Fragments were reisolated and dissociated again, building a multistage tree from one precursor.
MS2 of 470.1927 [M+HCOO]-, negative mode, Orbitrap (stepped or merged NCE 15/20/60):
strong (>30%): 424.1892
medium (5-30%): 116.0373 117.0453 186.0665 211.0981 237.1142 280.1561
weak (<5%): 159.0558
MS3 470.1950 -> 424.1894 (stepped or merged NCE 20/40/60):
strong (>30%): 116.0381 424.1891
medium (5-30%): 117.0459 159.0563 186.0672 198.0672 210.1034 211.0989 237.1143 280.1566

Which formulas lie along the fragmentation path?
C25H24N7O3- -(CH2O2)-> C24H22N7O-
Formula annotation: C24H23N7O. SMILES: O=C(c1ccc2nc[nH]c2c1)N1CCN(c2nc(-c3ccccn3)nc3c2CCC3)CC1.
